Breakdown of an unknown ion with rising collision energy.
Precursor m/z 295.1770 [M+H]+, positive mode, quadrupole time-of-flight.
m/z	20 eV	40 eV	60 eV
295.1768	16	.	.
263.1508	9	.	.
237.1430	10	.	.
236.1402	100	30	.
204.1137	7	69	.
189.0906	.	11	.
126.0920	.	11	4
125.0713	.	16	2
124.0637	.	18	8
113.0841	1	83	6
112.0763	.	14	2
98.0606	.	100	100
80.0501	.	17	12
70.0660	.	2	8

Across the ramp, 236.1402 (C12H18N3O2+) is the base peak at the low end and 98.0606 (C5H8NO+) at the high end.
fragments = 236.1402 C12H18N3O2+, 204.1137 C11H14N3O+, 126.0920 C7H12NO+, 125.0713 C6H9N2O+, 124.0637 C6H8N2O+, 112.0763 C6H10NO+, 98.0606 C5H8NO+, 80.0501 C5H6N+
formula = C14H22N4O3
smiles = CNC(=O)C1(COC)CCCN1Cc1ccnc(OC)n1
